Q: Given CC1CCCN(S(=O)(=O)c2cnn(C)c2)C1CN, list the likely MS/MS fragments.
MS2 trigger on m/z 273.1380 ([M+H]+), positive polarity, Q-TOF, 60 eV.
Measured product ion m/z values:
- INTENSE, >30%: 70.0650 [C4H8N+],81.0449 [C4H5N2+],83.0603 [C4H7N2+],98.0966 [C6H12N+],145.0063 [C4H5N2O2S+]
- MODERATE, 5-30%: 67.0427 [C4H5N+],67.0536 [C5H7+],68.0499 [C4H6N+],79.0556 [C6H7+],82.0648 [C5H8N+],83.0724 [C5H9N+],90.0345,93.0710 [C7H9+],95.0844 [C7H11+],96.0812 [C6H10N+],97.0386,109.0490,129.0115 [C4H5N2OS+],145.0109,146.0011 [C3H4N3O2S+]
